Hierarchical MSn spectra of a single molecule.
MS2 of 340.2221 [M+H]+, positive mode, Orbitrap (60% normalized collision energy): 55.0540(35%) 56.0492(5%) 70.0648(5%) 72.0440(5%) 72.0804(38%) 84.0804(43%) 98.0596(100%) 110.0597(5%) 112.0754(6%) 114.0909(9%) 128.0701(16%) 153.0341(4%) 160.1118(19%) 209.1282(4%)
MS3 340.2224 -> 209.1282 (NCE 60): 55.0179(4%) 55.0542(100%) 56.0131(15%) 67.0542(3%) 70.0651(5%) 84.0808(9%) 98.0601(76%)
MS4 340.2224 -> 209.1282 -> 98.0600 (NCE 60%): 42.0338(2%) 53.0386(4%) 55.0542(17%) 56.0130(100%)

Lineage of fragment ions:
C17H30N3O4+ -(C6H13NO2)-> C11H17N2O2+ -(C6H9NO)-> C5H8NO+
1. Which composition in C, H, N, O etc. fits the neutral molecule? C17H29N3O4
2. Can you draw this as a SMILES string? CC(C)N(CCC(=O)O)C(=O)C1CCCN(C(=O)N2CCCC2)C1
